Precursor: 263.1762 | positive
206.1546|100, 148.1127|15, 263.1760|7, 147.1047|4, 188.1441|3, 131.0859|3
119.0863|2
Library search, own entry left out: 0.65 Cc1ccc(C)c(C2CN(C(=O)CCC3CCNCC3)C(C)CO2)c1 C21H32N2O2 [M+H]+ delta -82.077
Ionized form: [M+H]+
Exact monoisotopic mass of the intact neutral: 262.1681
Top-ranked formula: C15H22N2O2
Which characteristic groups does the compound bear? urea, benzene ring, morpholine
Structure, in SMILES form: CNC(=O)N1CC(c2cc(C)ccc2C)OCC1C
Instrument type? Bruker timsTOF Pro 2
Which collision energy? 20 eV
